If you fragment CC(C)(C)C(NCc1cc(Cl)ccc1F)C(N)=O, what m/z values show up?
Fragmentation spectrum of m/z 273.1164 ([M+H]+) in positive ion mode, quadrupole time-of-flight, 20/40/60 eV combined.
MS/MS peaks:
SHORT [<5%]: 116.9907	83.0291 | MEDIUM [5-30%]: 107.0296 [C7H4F+]	108.0370 [C7H5F+]	273.1172 [C13H19ClFN2O+] | TALL [>30%]: 143.0064 [C7H5ClF+]	228.0956 [C12H16ClFN+]
CCS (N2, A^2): 160.3
